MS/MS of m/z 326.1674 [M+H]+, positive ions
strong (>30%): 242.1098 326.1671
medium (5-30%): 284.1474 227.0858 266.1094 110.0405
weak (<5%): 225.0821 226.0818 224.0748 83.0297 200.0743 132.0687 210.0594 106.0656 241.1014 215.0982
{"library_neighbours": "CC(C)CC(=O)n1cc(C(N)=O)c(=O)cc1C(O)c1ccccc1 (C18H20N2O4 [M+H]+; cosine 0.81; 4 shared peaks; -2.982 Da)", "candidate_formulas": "C17H25FNO2P (-1.8 ppm), C19H20FN3O (+3.3 ppm), C19H23N3S (-3.5 ppm), C16H24FN3OS (-7.0 ppm); 29 CHNOPSFCl formulas within 10 ppm", "formula": "C19H20FN3O", "smiles": "CC(=O)Nc1c(C)cccc1-c1nc2ccc(F)cc2n1C(C)C", "instrument": "Bruker timsTOF Pro 2", "collision_energy": "20/40/60 eV combined", "ccs": "174.9"}
